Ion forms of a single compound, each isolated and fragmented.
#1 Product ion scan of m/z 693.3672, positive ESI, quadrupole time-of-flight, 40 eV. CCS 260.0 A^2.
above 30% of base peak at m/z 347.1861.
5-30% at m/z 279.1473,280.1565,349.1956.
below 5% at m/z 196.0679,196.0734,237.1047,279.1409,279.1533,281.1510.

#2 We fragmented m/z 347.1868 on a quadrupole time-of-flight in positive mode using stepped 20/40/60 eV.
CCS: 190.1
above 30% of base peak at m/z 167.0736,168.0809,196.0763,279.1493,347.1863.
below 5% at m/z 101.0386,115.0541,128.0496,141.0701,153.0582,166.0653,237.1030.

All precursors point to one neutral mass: 346.1800 from 693.3672 as [2M+H]+; 346.1795 from 347.1868 as [M+H]+.
formula: C21H22N4O
fragments: from the [2M+H]+ precursor, 347.1861 C21H23N4O+, 279.1473 C18H19N2O+
name: 2-cyclopropyl-4-[3-(1H-imidazol-1-yl)piperidine-1-carbonyl]quinoline
smiles: C1CC1c1cc(C(=O)N2CCCC(n3ccnc3)C2)c2ccccc2n1
